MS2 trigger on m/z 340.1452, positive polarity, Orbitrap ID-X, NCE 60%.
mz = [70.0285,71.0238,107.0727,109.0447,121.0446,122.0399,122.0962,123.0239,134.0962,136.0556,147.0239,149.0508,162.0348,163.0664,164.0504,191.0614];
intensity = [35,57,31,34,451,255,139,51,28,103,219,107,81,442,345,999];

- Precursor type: [M+H]+
- Possible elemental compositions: C19H18FN3O2 (-1.1 ppm), C14H19ClFN7 (+1.4 ppm), C10H20F2N7O2P (-1.5 ppm), C14H18F5N3O (+2.7 ppm); 27 CHNOPSFCl formulas within 5 ppm
- What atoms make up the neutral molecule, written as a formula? C19H18FN3O2
- Determine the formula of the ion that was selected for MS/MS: C19H19FN3O2+
- Major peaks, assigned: 191.0614 C10H8FN2O+; 163.0664 C9H8FN2+; 162.0348 C9H5FNO+; 149.0508 C8H6FN2+; 122.0962 C8H12N+
- Are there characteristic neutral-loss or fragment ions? 109.0447 = fluorobenzyl
- Molecule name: N-(2,5-DIMETHYLPHENYL)-2-[3-(4-FLUOROPHENYL)-5-OXO-2,5-DIHYDRO-1H-PYRAZOL-1-YL]ACETAMIDE
- Give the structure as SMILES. c1cc(F)ccc1-c1cc(=O)n(CC(=O)Nc2cc(C)ccc2C)[nH]1
